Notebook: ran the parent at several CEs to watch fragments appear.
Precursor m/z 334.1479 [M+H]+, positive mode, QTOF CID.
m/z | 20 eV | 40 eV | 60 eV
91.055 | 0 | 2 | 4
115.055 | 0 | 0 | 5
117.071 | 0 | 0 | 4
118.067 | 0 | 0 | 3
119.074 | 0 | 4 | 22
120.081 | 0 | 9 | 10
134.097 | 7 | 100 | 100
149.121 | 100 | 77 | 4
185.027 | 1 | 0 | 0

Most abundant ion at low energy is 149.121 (C10H15N+); at high energy it is 134.097 (C9H12N+).
FRAGMENTS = 149.121 C10H15N+, 134.097 C9H12N+, 120.081 C8H10N+, 119.074 C8H9N+
FORMULA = C18H23NO3S
SMILES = CCc1cccc(CC)c1NS(=O)(=O)c1cc(C)ccc1OC
